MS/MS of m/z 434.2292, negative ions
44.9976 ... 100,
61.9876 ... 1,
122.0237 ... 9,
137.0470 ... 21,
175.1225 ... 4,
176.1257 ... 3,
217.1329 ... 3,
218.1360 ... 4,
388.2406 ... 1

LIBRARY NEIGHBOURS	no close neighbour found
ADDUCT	[M+HCOO]-
FORMULA	C21H31N3O4
SMILES	COc1cccc(NC(=O)NC2CC3CCC(C2)N3C2CCOCC2)c1OC
INSTRUMENT	Orbitrap ID-X
COLLISION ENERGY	60% (normalized)
